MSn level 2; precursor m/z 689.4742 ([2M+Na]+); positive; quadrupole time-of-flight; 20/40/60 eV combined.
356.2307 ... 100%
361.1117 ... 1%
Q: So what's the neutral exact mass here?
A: 333.2416
Q: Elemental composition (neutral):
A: C19H31N3O2
